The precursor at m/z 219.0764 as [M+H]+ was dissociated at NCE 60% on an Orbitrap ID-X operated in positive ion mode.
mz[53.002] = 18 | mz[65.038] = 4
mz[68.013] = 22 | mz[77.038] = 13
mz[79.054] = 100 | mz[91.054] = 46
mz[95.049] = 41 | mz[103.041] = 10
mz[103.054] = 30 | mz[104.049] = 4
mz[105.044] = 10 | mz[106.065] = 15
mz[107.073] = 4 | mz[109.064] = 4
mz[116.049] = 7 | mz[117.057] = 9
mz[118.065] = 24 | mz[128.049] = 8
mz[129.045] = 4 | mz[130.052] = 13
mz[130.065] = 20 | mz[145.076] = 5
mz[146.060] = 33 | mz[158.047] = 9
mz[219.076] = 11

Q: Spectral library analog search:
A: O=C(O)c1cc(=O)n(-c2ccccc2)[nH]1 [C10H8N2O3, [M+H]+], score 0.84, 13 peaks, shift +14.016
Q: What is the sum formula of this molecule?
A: C11H10N2O3
Q: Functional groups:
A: carboxylic acid; benzene ring; pyrazole
Q: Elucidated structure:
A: Cc1ccc(-n2[nH]c(C(=O)O)cc2=O)cc1
